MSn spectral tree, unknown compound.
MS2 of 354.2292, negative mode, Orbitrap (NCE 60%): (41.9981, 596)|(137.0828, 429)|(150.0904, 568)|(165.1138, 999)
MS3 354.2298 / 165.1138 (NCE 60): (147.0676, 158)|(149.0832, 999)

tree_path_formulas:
C20H28N5O-, minus C12H15NO gives C8H13N4-
Adduct	[M-H]-
Formula	C20H29N5O
Smiles	Cc1ccc(C(C)(C)C(=O)N2CCC(c3nc(N(C)C)n[nH]3)CC2)cc1
